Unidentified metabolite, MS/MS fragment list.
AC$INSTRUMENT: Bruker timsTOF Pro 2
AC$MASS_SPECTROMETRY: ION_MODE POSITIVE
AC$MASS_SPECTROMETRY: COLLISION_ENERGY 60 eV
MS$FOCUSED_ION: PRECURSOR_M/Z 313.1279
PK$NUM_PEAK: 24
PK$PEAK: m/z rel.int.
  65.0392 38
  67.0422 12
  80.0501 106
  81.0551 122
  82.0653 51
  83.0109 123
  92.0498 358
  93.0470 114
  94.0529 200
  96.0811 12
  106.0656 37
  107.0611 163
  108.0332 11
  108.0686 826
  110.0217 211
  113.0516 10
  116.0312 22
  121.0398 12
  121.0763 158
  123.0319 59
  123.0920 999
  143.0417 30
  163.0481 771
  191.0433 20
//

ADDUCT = [M+H]+
FORMULA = C14H15F3N4O
SMILES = Cc1ccc(N(C)C(=O)Cc2ccn(CC(F)(F)F)n2)nc1
NAME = N-methyl-N-(5-methylpyridin-2-yl)-2-[1-(2,2,2-trifluoroethyl)-1H-pyrazol-3-yl]acetamide
